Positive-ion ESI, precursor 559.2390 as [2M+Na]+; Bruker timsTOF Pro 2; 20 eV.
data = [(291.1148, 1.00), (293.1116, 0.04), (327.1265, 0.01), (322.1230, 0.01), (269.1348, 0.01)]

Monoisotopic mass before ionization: 268.1245. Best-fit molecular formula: C13H20N2O2S. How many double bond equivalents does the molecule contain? 5.
